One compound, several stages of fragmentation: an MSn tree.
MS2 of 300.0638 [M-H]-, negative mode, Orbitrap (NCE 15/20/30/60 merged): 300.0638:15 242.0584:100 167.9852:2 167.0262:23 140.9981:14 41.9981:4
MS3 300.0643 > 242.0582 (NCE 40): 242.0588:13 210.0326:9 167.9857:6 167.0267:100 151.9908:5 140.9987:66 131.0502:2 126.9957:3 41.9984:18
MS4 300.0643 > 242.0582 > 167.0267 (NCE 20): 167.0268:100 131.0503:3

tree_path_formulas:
C13H15ClNO5- -(C2H2O2)-> C11H13ClNO3-
Determine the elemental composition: C13H16ClNO5
Elucidated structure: COC(C)(C)C(=O)Nc1ccc(OCC(=O)O)c(Cl)c1
